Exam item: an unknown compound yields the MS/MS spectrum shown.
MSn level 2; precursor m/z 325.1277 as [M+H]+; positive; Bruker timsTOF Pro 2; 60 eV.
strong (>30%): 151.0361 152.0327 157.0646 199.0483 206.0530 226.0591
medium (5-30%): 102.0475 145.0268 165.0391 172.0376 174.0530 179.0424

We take [M+H]+, so the intact neutral weighs 325.1277 - 1.0073 = 324.1204 Da.
The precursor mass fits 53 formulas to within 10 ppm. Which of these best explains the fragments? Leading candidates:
C10H13FN10O2 -0.8 ppm, 100%
C15H15F3N4O +1.9 ppm, 100%
C13H12N10O +2.7 ppm, 100%
C13H20N6S2 +4.1 ppm, 100%
No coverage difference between C15H15F3N4O and C13H12N10O was observed; formula = C15H15F3N4O (+1.9 ppm, RDBE 9).
Observed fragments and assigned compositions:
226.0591 C10H7F3N3+, loss of C5H9NO
174.0530 C8H7F3N+, loss of C7H9N3O
172.0376 C8H5F3N+, loss of C7H11N3O
145.0268 C7H4F3+, loss of C8H12N4O
Assigned: 2-cyclopropyl-N-[(4H-1,2,4-triazol-3-yl)[3-(trifluoromethyl)phenyl]methyl]acetamide / C15H15F3N4O / O=C(CC1CC1)NC(c1cccc(C(F)(F)F)c1)c1nnc[nH]1
